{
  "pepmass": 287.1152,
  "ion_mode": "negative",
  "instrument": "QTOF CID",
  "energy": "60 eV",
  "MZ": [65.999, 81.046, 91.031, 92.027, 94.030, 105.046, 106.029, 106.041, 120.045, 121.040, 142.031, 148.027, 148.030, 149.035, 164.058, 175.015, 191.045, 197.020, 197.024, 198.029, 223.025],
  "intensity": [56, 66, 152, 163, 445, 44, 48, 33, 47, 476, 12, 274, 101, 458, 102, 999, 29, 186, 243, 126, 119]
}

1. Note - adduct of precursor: [M-H]-
2. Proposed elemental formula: C14H16N4O3
3. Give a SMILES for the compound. COc1ccc(NC(C)=O)cc1NC(=O)c1cnn(C)c1
